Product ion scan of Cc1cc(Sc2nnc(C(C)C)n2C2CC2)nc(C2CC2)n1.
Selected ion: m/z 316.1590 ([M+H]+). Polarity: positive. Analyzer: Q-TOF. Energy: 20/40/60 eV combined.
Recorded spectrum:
ions:
  - [68.050, 0.070]
  - [80.050, 0.023]
  - [92.050, 0.038]
  - [93.048, 0.027]
  - [107.061, 0.043, "C6H7N2+"]
  - [121.076, 0.057, "C7H9N2+"]
  - [133.077, 0.194, "C8H9N2+"]
  - [148.087, 0.048, "C8H10N3+"]
  - [175.098, 0.194]
  - [201.114, 0.032]
  - [202.121, 0.027]
  - [217.145, 0.156]
  - [316.160, 1.000, "C16H22N5S+"]
CCS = 178.9
